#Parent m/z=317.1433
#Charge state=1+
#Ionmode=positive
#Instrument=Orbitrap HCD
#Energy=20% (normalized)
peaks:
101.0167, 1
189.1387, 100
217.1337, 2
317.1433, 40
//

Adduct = [M+H]+
Neutral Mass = 316.1358
Precursor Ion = C16H21N4OS+
Formula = C16H20N4OS
Rdbe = 9
Smiles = O=C(CN1CCC(Cc2cccnc2)CC1)Nc1nccs1
